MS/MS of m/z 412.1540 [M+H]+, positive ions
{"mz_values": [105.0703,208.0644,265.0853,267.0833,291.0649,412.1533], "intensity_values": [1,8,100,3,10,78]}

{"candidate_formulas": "C21H22ClN5O2 (+1.3 ppm), C20H26ClNO6 (+4.5 ppm), C14H25N3O11 (-5.3 ppm), C11H25F4N7OS2 (-7.5 ppm), C21H27ClFNO2S (+7.8 ppm); 147 CHNOPSFCl formulas within 10 ppm", "formula": "C21H22ClN5O2", "precursor_ion": "C21H23ClN5O2+", "name": "N-{[2-chloro-6-(1H-imidazol-1-yl)phenyl]methyl}-2-({[(4-methylphenyl)methyl]carbamoyl}amino)acetamide", "smiles": "n1ccn(-c2cccc(Cl)c2CNC(=O)CNC(=O)NCc2ccc(C)cc2)c1", "instrument": "Bruker timsTOF Pro 2", "collision_energy": "20 eV", "ccs": "189.7"}
